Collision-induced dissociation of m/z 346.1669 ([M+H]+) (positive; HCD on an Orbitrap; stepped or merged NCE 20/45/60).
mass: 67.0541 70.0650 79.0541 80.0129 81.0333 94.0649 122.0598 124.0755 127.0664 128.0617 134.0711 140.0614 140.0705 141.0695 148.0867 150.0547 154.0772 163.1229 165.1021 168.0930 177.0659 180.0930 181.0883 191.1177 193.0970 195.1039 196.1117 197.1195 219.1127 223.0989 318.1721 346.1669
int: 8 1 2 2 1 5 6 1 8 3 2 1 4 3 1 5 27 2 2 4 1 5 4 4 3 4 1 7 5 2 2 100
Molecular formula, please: C17H20FN5O2. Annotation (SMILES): Cc1ncnc(N2CCN(C(=O)c3onc4c3CCCC4)CC2)c1F.
